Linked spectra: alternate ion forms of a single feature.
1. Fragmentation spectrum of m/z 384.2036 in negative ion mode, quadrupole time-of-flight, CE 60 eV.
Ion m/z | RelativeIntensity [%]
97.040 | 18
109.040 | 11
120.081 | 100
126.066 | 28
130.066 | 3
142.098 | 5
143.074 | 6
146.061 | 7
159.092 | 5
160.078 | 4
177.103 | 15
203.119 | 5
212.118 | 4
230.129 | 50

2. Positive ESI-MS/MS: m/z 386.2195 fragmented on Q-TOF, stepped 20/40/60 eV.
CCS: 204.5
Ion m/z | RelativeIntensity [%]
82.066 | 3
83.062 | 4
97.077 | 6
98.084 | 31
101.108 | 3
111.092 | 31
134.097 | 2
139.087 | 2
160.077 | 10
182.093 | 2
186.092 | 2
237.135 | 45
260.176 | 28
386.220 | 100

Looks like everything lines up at 385.2109 from 384.2036 as [M-H]-, 385.2122 from 386.2195 as [M+H]+ neutral.
formula: C20H27N5O3
fragments: from the [M+H]+ precursor, 260.176 C15H22N3O+; 237.135 C11H17N4O2+; 160.077 C10H10NO+; 111.092 C6H11N2+; 98.084 C5H10N2+
smiles: c1(NC(=O)CN2CCN(CC(=O)Nc3cc(C)no3)CC2)cccc(C)c1C
